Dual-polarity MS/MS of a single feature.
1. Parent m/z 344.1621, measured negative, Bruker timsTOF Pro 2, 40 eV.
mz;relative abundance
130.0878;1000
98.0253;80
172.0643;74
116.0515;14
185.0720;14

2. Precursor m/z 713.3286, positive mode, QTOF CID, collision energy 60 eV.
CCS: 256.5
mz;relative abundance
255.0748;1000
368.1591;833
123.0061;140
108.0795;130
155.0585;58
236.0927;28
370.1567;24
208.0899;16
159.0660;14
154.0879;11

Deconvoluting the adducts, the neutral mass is 345.1694 from 344.1621 as [M-H]-; 345.1697 from 713.3286 as [2M+Na]+.
FORMULA	C18H23N3O4
FRAGMENTS	from the [M-H]- precursor, 172.0643 C10H8N2O-, 130.0878 C6H12NO2-, 98.0253 C4H4NO2-
SMILES	Cc1ccc(-c2noc(CCC(=O)NC(C(=O)O)C(C)(C)C)n2)cc1
